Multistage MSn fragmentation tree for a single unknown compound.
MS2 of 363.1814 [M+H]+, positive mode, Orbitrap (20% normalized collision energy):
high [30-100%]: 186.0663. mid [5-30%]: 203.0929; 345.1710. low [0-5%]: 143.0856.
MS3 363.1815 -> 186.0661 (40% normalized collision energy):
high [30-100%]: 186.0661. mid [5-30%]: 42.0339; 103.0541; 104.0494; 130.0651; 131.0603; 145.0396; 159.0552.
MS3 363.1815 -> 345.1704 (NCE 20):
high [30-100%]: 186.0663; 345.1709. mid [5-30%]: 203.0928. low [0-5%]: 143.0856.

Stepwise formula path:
C21H23N4O2+ -(C11H15NO)-> C10H8N3O+
C21H23N4O2+ -(H2O)-> C21H21N4O+
formula: C21H22N4O2
smiles: Cn1cc(C(=O)NCC2(C(O)c3ccccc3)CC2)c(-c2cccnc2)n1
